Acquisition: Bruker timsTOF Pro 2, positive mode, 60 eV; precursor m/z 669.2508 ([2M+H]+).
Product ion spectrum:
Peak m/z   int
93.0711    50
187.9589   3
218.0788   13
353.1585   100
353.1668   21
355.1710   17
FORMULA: C14H18N6O2S
SMILES: Cc1nn2c(SCC(=O)NC(C3CC3)C3CC3)nnc2nc1O
